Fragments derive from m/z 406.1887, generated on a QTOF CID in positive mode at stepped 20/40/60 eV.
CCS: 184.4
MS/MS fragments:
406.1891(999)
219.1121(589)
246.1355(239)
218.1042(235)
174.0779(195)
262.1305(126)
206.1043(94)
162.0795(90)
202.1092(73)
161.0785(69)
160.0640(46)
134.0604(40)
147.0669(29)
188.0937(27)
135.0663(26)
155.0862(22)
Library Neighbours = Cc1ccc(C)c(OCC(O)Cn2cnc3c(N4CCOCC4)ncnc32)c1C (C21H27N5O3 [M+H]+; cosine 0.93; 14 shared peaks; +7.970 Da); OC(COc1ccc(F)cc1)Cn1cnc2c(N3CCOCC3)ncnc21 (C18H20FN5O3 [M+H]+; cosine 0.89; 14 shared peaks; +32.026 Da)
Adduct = [M+H]+
Formula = C22H23N5O3
Precursor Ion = C22H24N5O3+
Groups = alcohol, benzene ring, morpholine, imidazole, pyrimidine
Smiles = OC(COc1cccc2ccccc12)Cn1cnc2c(N3CCOCC3)ncnc21
